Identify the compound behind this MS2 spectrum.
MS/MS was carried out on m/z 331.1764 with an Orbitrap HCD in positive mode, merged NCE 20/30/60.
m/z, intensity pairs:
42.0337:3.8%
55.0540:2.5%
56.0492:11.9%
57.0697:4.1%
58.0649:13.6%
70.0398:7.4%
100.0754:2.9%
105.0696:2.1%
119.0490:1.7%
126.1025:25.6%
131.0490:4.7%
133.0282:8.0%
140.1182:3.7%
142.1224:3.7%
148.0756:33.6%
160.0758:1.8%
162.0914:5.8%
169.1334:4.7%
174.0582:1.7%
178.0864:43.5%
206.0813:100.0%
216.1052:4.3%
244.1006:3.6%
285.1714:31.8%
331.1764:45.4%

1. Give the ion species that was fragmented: [M+H]+
2. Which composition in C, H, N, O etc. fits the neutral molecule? C17H22N4O3
3. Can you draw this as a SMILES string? CC(C)Cn1ncnc1CN1CCOc2ccccc2C1C(=O)O
